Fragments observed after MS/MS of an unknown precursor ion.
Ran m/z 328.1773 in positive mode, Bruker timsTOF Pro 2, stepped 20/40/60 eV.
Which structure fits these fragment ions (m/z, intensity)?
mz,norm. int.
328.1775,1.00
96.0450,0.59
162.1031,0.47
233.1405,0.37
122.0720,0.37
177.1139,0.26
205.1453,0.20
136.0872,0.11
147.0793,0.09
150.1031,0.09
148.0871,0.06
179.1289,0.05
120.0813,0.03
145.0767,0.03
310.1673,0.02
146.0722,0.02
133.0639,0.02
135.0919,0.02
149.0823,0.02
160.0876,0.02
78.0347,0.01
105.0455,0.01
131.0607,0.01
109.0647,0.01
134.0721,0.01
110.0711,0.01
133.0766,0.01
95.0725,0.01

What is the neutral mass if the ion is [M+H]+? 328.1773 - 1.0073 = 327.1700 Da.
Candidates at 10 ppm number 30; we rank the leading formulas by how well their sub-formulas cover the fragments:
C17H21N5O2 +1.5 ppm, 98%
C14H22FN5O3 -2.0 ppm, 98%
C14H25N5O2S -8.8 ppm, 97%
C12H19F2N9 -9.6 ppm, 78%
C12H22ClN9 +4.1 ppm, 76%
Tied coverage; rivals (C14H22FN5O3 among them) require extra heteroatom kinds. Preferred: C17H21N5O2, +1.5 ppm, RDBE 10.
Observed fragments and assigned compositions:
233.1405 C12H17N4O+, loss of C5H5NO
205.1453 C11H17N4+, loss of C6H5NO2
177.1139 C9H13N4+, loss of C8H9NO2
162.1031 C9H12N3+, loss of C8H10N2O2
136.0872 C7H10N3+, loss of C10H12N2O2
122.0720 C6H8N3+, loss of C11H14N2O2
96.0450 C5H6NO+, loss of C12H16N4O
Q: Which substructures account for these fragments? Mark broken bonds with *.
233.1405 *C(C)C(=O)N1CCCC(c2ccnc(N)n2)C1
177.1139 *N1CCCC(c2ccnc(N)n2)C1
96.0450 *Oc1cccnc1
Final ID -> C1CCC(c2ccnc(N)n2)CN1C(=O)C(C)Oc1cccnc1 | C17H21N5O2
